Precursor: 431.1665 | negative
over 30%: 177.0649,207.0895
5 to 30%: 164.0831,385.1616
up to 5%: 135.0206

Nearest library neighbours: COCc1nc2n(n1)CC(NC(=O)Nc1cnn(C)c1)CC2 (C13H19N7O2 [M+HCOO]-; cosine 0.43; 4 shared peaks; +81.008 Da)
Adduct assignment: [M+HCOO]-
What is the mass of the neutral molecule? 386.1678
Give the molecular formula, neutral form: C16H21F3N6O2
What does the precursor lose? CH2O2 (formic acid from the adduct) to 385.1616
Which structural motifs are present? amide, methoxy, pyrazole, trifluoromethyl
Which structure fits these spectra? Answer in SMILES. COCc1nc2n(n1)CC(NC(=O)c1cnn(C(C)C)c1C(F)(F)F)CC2
Instrument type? Bruker timsTOF Pro 2
Energy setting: 40 eV
CCS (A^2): 206.0
